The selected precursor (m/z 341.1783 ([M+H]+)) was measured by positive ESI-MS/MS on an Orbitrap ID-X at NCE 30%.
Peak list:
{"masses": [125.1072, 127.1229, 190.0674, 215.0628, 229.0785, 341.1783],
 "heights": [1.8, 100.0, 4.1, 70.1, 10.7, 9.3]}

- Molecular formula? C16H22F2N4O2
- SMILES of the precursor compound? CN1CC2CN(C(=O)NCc3cc(OCC(F)F)ccn3)CC2C1
